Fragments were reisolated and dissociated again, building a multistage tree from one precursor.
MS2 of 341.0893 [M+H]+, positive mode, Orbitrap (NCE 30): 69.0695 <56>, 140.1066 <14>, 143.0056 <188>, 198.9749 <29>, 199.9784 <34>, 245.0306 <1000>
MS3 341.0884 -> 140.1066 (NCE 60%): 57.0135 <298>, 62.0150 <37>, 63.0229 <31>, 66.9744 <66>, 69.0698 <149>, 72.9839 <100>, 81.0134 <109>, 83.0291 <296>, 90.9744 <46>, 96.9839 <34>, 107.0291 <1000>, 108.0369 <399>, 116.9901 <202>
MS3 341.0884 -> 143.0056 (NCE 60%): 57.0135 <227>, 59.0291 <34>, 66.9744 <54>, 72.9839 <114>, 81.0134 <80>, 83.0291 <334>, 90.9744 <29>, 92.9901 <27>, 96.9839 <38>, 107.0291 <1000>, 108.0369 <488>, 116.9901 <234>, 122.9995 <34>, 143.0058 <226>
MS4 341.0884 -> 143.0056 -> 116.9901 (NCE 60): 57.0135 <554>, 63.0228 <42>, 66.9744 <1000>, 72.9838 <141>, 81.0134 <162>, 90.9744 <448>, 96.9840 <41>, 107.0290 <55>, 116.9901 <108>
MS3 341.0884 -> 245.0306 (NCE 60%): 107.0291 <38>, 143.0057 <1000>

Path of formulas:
C16H19ClFN2OS+ -(C8H5ClFNS)-> C8H14NO+
C16H19ClFN2OS+ -(C9H14N2OS)-> C7H5ClF+ -(C2H2)-> C5H3ClF+
C16H19ClFN2OS+ -(C6H8O)-> C10H11ClFN2S+
FORMULA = C16H18ClFN2OS
SMILES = O=C(C1CCCC1)N1CCN=C1SCc1c(F)cccc1Cl
